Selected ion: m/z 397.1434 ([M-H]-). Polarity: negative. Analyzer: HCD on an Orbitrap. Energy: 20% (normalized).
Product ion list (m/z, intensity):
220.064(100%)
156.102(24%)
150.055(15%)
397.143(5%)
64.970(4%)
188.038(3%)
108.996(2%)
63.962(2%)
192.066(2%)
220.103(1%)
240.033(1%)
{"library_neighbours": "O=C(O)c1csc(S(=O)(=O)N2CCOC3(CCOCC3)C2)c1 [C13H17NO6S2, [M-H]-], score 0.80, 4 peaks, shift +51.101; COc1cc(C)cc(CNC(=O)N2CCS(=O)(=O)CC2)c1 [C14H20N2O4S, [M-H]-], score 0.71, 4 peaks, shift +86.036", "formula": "C18H26N2O6S", "precursor_ion": "C18H25N2O6S-", "fragments": "220.064 C8H14NO4S-; 156.102 C8H14NO2-; 150.055 C8H8NO2-; 64.970 HO2S-", "rdbe": "7", "smiles": "CCOC(=O)C1CCN(S(=O)(=O)CCNC(=O)c2ccc(OC)cc2)CC1"}
